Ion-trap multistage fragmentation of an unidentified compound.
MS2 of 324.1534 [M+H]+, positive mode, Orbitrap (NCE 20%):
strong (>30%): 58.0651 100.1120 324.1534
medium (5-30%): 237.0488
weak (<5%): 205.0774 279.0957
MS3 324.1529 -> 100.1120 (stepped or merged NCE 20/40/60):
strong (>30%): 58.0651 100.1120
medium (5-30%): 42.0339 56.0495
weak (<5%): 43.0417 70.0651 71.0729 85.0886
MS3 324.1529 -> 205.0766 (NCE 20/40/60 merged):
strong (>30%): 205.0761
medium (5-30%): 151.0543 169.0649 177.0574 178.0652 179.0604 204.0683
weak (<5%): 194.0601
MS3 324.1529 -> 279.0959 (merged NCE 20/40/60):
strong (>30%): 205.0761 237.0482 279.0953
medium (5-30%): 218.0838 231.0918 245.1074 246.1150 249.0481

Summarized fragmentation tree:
C19H22N3S+ -(C13H8N2S)-> C6H14N+
C19H22N3S+ -(C5H13NS)-> C14H9N2+
C19H22N3S+ -(C2H7N)-> C17H15N2S+
Formula	C19H21N3S
Class	Organoheterocyclic compounds > Benzothiazines > Phenothiazines
Name	Cyamemazine
Smiles	CC(CN(C)C)CN1c2ccccc2Sc2ccc(C#N)cc21
